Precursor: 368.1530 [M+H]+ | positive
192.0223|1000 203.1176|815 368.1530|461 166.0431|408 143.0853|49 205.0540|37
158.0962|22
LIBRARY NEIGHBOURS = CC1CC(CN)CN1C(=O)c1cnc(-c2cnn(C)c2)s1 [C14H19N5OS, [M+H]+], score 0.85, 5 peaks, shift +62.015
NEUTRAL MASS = 367.1467
CANDIDATE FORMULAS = C12H24F3NO8 (+0.9 ppm), C19H21N5OS (-2.6 ppm), C12H26N5O4PS (+3.8 ppm); 36 CHNOPSFCl formulas within 5 ppm
FORMULA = C19H21N5OS
FRAGMENTS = 205.0540 C9H9N4S+; 203.1176 C12H15N2O+; 192.0223 C8H6N3OS+; 166.0431 C7H8N3S+; 143.0853 C11H11+
GROUPS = amide, primary amine, benzene ring, pyrrolidine, pyrazole, thiazole
SMILES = O=C(c1cnc(-c2cnn(C)c2)s1)N1CC(CN)C(c2ccccc2)C1
NAME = 1-[(3R,4R)-1-[2-(1-methyl-1H-pyrazol-4-yl)-1,3-thiazole-5-carbonyl]-4-phenylpyrrolidin-3-yl]methanamine
INSTRUMENT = Orbitrap ID-X
COLLISION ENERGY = NCE 20
